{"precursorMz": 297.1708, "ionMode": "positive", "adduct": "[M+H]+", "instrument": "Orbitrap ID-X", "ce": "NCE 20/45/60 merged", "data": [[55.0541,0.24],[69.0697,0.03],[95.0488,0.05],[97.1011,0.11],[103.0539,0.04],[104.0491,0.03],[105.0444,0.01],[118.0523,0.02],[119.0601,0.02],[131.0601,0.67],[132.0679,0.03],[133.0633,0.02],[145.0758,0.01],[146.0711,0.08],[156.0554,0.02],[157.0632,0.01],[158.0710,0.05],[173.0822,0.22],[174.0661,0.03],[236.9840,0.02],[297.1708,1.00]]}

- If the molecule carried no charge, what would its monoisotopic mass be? 296.1637
- What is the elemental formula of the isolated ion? C17H21N4O+
- Which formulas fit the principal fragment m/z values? 173.0822 C9H9N4+, 131.0601 C8H7N2+, 97.1011 C7H13+, 55.0541 C4H7+
- Fragment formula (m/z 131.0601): C8H7N2+
- Neutral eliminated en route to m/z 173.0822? C8H12O
- Elemental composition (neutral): C17H20N4O
- RDBE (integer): 10
- Which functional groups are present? benzene ring, pyrazole
- Assigned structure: CC1(C)CCCC1c1nc(Cc2ccc3cn[nH]c3c2)no1
